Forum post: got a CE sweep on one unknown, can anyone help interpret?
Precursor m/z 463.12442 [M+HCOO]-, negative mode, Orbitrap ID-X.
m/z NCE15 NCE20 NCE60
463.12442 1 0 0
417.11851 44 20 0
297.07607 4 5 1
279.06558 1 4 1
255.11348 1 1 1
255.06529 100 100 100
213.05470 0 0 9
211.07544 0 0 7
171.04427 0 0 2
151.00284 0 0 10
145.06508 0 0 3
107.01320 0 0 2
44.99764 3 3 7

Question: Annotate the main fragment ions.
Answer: 417.11851 C21H21O9-; 255.06529 C15H11O4-
Question: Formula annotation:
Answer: C21H22O9
Question: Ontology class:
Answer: Phenylpropanoids and polyketides > Flavonoids
Question: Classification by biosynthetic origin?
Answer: Shikimates and Phenylpropanoids / Flavonoids
Question: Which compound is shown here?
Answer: Pinocembrin-7-O-D-glucoside
Question: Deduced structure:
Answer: O=C1CC(c2ccccc2)Oc2cc(OC3OC(CO)C(O)C(O)C3O)cc(O)c21
Question: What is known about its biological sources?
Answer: Viscum articulatum, Viscum coloratum
